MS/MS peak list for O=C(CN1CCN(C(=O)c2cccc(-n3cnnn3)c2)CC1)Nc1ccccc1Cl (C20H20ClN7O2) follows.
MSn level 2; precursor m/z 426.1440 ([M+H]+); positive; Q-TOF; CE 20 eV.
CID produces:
426.144 / 52 <C20H21ClN7O2+>
398.138 / 78
243.125 / 999
188.082 / 49 <C10H10N3O+>
145.041 / 396 <C8H5N2O+>
99.092 / 109 <C5H11N2+>
